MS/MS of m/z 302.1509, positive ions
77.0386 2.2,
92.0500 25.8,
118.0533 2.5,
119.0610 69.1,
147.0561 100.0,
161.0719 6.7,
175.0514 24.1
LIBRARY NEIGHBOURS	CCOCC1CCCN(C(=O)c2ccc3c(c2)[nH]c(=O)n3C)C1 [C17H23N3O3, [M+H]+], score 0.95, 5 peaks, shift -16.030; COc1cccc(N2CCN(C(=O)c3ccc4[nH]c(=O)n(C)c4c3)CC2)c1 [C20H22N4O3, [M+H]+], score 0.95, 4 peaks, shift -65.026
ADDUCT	[M+H]+
FORMULA	C16H19N3O3
FRAGMENTS	175.0514 C9H7N2O2+, 147.0561 C8H7N2O+, 119.0610 C7H7N2+, 92.0500 C6H6N+
DIAGNOSTIC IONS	77.0386 = phenyl
GROUPS	amide, benzene ring, imidazole
SMILES	C1COCCC12CN(C(=O)c1ccc3[nH]c(=O)n(C)c3c1)C2
INSTRUMENT	Bruker timsTOF Pro 2
COLLISION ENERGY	60 eV
CCS	176.7
